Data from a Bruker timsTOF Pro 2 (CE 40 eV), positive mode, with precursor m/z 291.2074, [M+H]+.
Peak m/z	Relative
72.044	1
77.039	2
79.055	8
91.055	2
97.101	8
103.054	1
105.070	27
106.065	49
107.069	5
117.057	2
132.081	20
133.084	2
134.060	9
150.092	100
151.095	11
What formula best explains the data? C17H26N2O2. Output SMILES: CC1CCCCC1OCCNC(C(N)=O)c1ccccc1.
